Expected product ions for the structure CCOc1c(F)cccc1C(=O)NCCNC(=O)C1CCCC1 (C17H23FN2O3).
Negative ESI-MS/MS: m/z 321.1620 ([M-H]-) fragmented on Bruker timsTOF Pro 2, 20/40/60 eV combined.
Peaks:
- s, above 30% of base peak: 293.1313 [C15H18FN2O3-]
- m, 5-30%: 111.0260 [C6H4FO-], 112.0770 [C6H10NO-], 321.1628 [C17H22FN2O3-]
- w, below 5%: 95.0311 [C6H4F-], 154.0308 [C7H5FNO2-], 180.0463 [C9H7FNO2-], 197.0733 [C9H10FN2O2-]
Collision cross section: 178.8
